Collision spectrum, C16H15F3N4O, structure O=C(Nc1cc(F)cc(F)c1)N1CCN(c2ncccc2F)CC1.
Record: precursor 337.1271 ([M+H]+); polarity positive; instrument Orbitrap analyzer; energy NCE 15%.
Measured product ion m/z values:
139.066 3 C7H8FN2+
182.109 100 C9H13FN3+
208.088 29 C10H11FN3O+
337.126 2 C16H16F3N4O+
